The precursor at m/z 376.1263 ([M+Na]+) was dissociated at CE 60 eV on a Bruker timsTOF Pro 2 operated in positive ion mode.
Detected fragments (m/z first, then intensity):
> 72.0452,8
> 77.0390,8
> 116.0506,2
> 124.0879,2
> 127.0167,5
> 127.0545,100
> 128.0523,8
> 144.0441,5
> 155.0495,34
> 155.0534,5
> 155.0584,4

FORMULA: C19H19N3O4
SMILES: n1c(C2COCCN2C(=O)c2cccc3ccccc23)noc1COC
